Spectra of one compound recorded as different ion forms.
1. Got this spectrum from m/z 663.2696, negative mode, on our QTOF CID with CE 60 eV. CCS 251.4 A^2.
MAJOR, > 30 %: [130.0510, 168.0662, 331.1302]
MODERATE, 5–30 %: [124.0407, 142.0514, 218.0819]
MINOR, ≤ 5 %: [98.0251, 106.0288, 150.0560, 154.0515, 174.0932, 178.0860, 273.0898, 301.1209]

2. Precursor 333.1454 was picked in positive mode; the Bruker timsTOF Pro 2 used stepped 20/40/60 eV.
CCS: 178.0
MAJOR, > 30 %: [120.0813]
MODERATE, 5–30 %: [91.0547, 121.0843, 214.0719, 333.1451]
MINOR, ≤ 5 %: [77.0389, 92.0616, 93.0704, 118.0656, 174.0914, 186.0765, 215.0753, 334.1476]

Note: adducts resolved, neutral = 332.1384 from 663.2696 as [2M-H]-, 332.1381 from 333.1454 as [M+H]+.
- what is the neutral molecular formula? C17H20N2O5
- Annotated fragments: from the [2M-H]- precursor, 331.1302 C17H19N2O5-, 168.0662 C8H10NO3-, 142.0514 C6H8NO3-, 130.0510 C5H8NO3-, 124.0407 C6H6NO2-
- Resolved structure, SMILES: Cc1ccc(N2CC(C(=O)N3CCOC(C(=O)O)C3)CC2=O)cc1
